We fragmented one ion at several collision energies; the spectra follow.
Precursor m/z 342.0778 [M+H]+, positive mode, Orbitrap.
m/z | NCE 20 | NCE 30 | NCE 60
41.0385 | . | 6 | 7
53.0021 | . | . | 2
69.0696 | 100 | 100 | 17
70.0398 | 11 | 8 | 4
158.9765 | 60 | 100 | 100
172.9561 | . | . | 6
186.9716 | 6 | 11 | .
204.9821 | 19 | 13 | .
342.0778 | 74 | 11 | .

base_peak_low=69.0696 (C5H9+); base_peak_high=158.9765 (C7H5Cl2+)
Q: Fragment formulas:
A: 204.9821 C8H7Cl2O2+, 186.9716 C8H5Cl2O+, 158.9765 C7H5Cl2+, 70.0398 C2H4N3+, 69.0696 C5H9+
Q: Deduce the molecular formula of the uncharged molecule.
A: C15H17Cl2N3O2
Q: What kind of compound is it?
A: Halobenzenes
Q: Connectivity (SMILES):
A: CCCC1COC(Cn2cncn2)(c2ccc(Cl)cc2Cl)O1
Q: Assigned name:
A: Propiconazole
